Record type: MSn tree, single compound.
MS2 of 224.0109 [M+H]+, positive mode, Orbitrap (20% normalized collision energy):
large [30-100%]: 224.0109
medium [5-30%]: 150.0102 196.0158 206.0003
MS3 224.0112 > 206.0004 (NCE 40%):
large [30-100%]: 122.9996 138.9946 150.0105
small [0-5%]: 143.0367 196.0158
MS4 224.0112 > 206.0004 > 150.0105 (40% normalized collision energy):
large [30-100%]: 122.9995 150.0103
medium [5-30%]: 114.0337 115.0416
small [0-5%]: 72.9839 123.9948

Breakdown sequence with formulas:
C10H7ClNO3+ -(H2O)-> C10H5ClNO2+ -(C2O2)-> C8H5ClN+
- MolecularFormula: C10H6ClNO3
- SMILES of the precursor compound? O=C(O)c1ncoc1-c1ccccc1Cl
